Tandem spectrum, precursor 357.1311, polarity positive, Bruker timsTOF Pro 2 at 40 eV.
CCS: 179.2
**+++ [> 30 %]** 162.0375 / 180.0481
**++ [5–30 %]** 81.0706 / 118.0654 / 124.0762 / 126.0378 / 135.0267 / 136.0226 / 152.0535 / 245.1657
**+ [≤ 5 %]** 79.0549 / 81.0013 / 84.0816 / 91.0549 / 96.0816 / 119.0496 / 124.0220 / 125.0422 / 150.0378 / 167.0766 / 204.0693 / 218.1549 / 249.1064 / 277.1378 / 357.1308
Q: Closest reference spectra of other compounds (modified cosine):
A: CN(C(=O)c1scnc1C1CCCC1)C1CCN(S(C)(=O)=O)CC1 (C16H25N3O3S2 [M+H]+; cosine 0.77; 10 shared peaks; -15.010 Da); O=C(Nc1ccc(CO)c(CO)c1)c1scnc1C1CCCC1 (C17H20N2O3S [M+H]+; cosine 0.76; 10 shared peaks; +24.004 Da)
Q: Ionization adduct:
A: [M+H]+
Q: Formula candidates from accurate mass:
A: C8H17F5N6O4 (+1.9 ppm), C16H24N2O3S2 (+2.8 ppm), C9H21FN8O2S2 (+7.1 ppm); 90 CHNOPSFCl formulas within 10 ppm
Q: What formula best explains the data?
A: C16H24N2O3S2
Q: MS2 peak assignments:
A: 180.0481 C9H10NOS+, 162.0375 C9H8NS+, 152.0535 C8H10NS+, 136.0226 C7H6NS+, 135.0267 C8H7S+, 126.0378 C6H8NS+, 124.0762 C7H10NO+, 81.0706 C6H9+
Q: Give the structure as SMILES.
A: CS(=O)(=O)CC1CCCCN1C(=O)c1scnc1C1CCCC1
